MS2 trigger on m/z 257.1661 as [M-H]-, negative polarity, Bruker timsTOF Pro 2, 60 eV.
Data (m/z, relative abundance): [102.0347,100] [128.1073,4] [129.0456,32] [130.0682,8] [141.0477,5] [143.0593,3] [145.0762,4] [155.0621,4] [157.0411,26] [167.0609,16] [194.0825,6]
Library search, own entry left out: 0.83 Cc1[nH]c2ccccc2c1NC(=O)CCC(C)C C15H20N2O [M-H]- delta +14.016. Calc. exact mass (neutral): 258.1732. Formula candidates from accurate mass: C16H22N2O (+0.6 ppm), C6H20F2N8O (+2.2 ppm), C13H23FN2O2 (-3.8 ppm), C11H22F4N2 (+5.7 ppm), C14H27O2P (-5.8 ppm); 7 CHNOPSFCl formulas within 10 ppm. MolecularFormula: C16H22N2O. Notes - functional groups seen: amide, benzene ring, indole. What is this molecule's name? 3,3-dimethyl-N-(2-methyl-1H-indol-3-yl)pentanamide. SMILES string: CCC(C)(C)CC(=O)Nc1c(C)[nH]c2ccccc12.
